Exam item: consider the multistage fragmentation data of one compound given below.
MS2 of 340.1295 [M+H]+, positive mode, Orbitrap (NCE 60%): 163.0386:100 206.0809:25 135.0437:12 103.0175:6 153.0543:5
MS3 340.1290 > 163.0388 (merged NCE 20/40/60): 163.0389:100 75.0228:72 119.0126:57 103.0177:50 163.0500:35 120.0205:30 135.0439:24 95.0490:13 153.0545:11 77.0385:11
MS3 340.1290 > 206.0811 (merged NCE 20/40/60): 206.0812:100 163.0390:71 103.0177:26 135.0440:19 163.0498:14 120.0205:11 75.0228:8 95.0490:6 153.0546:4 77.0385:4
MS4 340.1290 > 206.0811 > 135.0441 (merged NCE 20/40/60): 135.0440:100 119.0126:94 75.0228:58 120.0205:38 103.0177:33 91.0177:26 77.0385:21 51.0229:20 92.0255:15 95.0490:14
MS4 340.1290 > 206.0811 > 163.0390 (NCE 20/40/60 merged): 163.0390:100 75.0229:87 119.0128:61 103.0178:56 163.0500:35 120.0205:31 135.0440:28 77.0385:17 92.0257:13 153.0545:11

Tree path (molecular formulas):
C18H18N3O4+ -(C9H11N3O)-> C9H7O3+
C18H18N3O4+ -(C7H6N2O)-> C11H12NO3+ -(C3H5NO)-> C8H7O2+
C18H18N3O4+ -(C7H6N2O)-> C11H12NO3+ -(C2H5N)-> C9H7O3+
Q: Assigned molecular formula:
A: C18H17N3O4
Q: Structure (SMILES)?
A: O(C)C(=O)c1ccc(C(=O)NCCn2cc(-c3ccco3)cn2)cc1
